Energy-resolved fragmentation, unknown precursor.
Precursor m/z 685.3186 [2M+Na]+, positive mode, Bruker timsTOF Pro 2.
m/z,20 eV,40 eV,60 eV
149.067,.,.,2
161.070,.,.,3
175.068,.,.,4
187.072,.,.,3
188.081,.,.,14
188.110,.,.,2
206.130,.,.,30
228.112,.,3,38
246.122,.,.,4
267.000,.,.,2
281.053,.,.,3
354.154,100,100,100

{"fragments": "354.154 C16H21N5NaO3+; 228.112 C11H15N3NaO+; 206.130 C11H16N3O+; 188.081 C10H10N3O+", "formula": "C16H21N5O3", "smiles": "CCC(C(=O)Nc1cc(C)on1)N1CCc2nn(C)c(=O)cc2C1"}
